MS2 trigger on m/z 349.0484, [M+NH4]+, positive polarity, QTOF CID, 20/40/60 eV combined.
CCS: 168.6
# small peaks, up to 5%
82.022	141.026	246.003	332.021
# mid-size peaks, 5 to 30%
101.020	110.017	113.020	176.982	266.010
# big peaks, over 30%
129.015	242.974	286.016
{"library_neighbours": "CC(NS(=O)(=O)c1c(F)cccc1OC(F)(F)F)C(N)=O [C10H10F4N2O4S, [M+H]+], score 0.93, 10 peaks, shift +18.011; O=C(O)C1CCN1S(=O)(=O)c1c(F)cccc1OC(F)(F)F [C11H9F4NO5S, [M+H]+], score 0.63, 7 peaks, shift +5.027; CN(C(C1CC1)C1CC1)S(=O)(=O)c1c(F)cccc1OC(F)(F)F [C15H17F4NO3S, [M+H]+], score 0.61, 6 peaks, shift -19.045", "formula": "C10H9F4NO5S", "smiles": "CC(NS(=O)(=O)c1c(F)cccc1OC(F)(F)F)C(=O)O", "name": "2-[2-fluoro-6-(trifluoromethoxy)benzenesulfonamido]propanoic acid"}
